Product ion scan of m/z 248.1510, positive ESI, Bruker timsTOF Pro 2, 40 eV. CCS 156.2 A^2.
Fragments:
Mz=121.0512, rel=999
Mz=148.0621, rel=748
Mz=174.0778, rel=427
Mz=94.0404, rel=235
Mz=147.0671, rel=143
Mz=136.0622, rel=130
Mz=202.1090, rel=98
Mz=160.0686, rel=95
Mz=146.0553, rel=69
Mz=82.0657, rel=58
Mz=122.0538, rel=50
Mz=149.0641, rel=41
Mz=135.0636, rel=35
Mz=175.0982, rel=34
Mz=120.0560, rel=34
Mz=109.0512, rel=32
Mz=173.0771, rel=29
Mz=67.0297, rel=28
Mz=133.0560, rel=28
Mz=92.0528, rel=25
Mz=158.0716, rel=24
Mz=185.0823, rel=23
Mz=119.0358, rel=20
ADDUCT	[M+H]+
FORMULA	C12H17N5O
SMILES	CCOCC1CCN(c2nccn3cnnc23)C1
